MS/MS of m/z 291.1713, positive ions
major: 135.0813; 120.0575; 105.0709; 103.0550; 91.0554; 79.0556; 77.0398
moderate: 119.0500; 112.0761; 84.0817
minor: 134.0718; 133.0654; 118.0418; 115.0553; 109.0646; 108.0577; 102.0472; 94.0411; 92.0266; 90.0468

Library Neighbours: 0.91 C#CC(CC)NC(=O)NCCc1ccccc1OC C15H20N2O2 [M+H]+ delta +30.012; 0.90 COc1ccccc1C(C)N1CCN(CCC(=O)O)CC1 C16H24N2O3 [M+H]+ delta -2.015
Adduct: [M+H]+
Formula: C16H22N2O3
Smiles: CNC(=O)C1(C(=O)NCCc2ccc(OC)cc2)CCC1
Instrument: Bruker timsTOF Pro 2
Collision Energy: 60 eV
Ccs: 168.3
